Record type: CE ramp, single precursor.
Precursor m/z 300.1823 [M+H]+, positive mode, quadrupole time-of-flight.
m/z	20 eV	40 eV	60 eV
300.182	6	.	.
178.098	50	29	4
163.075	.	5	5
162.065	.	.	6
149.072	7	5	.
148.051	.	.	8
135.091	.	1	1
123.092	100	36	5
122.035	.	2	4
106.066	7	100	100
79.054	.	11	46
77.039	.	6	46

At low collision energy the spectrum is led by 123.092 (C7H11N2+); at high energy, 106.066 (C7H8N+) takes over.
- Propose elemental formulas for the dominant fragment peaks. 178.098 C9H12N3O+, 123.092 C7H11N2+, 106.066 C7H8N+, 77.039 C6H5+
- Elemental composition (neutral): C16H21N5O
- Identity: 1-(2-tert-butylpyrimidin-5-yl)-3-[(6-methylpyridin-2-yl)methyl]urea
- Tentative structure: CC(C)(C)c1ncc(NC(=O)NCc2cccc(C)n2)cn1
